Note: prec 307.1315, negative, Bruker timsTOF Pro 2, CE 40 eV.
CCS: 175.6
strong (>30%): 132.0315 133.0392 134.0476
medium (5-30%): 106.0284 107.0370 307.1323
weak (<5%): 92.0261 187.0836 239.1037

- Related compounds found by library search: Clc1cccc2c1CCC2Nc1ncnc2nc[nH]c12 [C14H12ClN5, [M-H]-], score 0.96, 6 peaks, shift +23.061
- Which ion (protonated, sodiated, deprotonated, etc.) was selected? [M-H]-
- Formula: C16H16N6O
- formula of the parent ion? C16H15N6O-
- Note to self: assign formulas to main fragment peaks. 239.1037 C12H11N6-, 134.0476 C5H4N5-, 132.0315 C5H2N5-
- SMILES: c12cn[nH]c1ncnc2NCc1cccc(NC(=O)C2CC2)c1
